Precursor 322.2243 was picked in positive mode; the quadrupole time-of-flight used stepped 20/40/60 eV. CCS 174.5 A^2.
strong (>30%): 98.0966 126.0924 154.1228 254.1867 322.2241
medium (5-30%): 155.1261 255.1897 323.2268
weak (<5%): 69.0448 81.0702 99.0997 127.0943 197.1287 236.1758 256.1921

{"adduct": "[M+H]+", "formula": "C16H27N5O2", "smiles": "CC(Cn1ccnc1)NC(=O)NCCCN1CCCCCC1=O", "name": "3-[1-(1H-imidazol-1-yl)propan-2-yl]-1-[3-(2-oxoazepan-1-yl)propyl]urea"}
